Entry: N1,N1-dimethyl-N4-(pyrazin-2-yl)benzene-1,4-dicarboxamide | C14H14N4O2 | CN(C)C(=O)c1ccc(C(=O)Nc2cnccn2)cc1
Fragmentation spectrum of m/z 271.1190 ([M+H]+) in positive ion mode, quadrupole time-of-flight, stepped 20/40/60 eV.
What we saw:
75.0235/5 "C6H3+"
77.0391/3 "C6H5+"
91.0547/4 "C7H7+"
103.0183/10 "C7H3O+"
105.0338/4 "C7H5O+"
120.0811/13 "C8H10N+"
148.0762/4 "C9H10NO+"
176.0712/100 "C10H10NO2+"
226.0615/12 "C12H8N3O2+"
253.1088/7 "C14H13N4O+"
271.1192/16 "C14H15N4O2+"
